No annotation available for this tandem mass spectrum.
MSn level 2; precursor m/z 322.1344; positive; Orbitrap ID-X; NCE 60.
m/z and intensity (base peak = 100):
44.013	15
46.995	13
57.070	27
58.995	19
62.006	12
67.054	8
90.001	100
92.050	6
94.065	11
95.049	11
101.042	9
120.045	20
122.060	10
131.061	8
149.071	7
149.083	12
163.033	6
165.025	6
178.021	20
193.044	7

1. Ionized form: [M+H]+
2. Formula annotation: C14H19N5O2S
3. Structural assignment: C(Sc1nnnn1-c1ccccc1OC)C(=O)NC(C)(C)C
